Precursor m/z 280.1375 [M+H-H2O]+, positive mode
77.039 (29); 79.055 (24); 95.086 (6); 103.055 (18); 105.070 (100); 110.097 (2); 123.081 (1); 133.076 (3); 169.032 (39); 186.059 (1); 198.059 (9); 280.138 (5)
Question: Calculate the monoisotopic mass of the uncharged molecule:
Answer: 297.1399
Question: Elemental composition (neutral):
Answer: C15H23NO3S
Question: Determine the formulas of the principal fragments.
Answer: 169.032 C8H9O2S+; 105.070 C8H9+; 103.055 C8H7+; 79.055 C6H7+; 77.039 C6H5+
Question: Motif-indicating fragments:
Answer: 77.039 = phenyl
Question: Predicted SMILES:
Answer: Cc1ccc(S(=O)(=O)NC2CCCCCC2O)c(C)c1
Question: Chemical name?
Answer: N-[(1R,2R)-2-hydroxycycloheptyl]-2,4-dimethylbenzene-1-sulfonamide
Question: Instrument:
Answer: Bruker timsTOF Pro 2
Question: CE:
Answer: stepped 20/40/60 eV
Question: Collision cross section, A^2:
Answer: 168.3
